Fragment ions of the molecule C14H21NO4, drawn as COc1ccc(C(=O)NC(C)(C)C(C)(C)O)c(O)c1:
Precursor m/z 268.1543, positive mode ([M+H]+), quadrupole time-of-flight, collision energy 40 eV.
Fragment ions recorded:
{83.0860, 5}; {95.0497, 6}; {100.1127, 6}; {123.0444, 2}; {125.0601, 3}; {151.0394, 100}; {168.0658, 9}
Collision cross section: 161.4
